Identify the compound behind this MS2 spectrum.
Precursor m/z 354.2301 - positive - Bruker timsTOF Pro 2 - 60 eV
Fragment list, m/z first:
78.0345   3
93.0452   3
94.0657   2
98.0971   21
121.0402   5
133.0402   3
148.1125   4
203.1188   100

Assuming [M+H]+, subtracting the adduct gives 354.2301 - 1.0073 = 353.2228 Da for the neutral.
10 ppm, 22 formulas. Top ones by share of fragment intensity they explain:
C17H28FN5O2 +0.3 ppm, 100%
C18H32N3O2P -1.1 ppm, 100%
C20H27N5O +3.6 ppm, 100%
Parsimony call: C20H27N5O (+3.6 ppm, RDBE 10) beats C17H28FN5O2, which covers the fragments equally but needs more heteroatom kinds.
Explaining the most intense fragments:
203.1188 C12H15N2O+, loss of C8H13N3
133.0402 C7H5N2O+, loss of C13H23N3
121.0402 C6H5N2O+, loss of C14H23N3
98.0971 C6H12N+, loss of C14H16N4O
78.0345 C5H4N+, loss of C15H24N4O
Correct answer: O=C(c1ccc(N2CCCCCC2)nc1)N1CCCC(c2ccn[nH]2)C1 with formula C20H27N5O
